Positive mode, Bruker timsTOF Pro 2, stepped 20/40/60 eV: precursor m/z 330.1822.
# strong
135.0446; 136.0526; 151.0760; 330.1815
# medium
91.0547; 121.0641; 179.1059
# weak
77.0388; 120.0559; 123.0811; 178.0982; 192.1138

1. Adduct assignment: [M+H]+
2. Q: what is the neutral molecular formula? C18H23N3O3
3. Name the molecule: N-[(2,3-dimethoxyphenyl)methyl]-5-(morpholin-4-yl)pyridin-2-amine
4. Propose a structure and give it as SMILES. COc1cccc(CNc2ccc(N3CCOCC3)cn2)c1OC
